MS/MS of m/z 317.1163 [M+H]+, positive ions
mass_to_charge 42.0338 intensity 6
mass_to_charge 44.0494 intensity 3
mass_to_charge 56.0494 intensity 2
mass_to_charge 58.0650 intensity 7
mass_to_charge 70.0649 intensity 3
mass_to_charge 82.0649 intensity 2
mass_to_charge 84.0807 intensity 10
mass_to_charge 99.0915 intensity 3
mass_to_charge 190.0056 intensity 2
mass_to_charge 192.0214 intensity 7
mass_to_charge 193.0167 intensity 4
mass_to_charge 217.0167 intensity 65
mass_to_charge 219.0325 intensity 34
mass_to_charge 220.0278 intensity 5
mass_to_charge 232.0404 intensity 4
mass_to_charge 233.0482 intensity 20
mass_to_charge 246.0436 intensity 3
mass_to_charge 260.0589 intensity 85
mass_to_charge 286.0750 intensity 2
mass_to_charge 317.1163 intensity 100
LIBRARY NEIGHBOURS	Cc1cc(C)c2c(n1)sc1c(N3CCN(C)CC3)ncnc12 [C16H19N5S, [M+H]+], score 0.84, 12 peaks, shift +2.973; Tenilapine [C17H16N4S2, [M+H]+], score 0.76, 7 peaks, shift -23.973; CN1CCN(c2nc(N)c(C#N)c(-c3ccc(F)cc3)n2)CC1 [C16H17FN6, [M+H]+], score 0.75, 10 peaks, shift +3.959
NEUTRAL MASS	316.1091
CANDIDATE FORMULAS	C16H17ClN4O (-0.2 ppm), C9H16F4N6S (-1.0 ppm), C10H21FN2O6S (-4.5 ppm), C19H15F3O (+4.8 ppm); 29 CHNOPSFCl formulas within 5 ppm
FORMULA	C16H17ClN4O
FRAGMENTS	260.0589 C13H11ClN3O+, 219.0325 C11H8ClN2O+, 217.0167 C11H6ClN2O+
RDBE	10
SMILES	Cc1nc(N2CCN(C)CC2)c2oc3ccc(Cl)cc3c2n1
NAME	H4 Receptor antagonist 1
INSTRUMENT	Orbitrap ID-X
COLLISION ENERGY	merged NCE 20/60
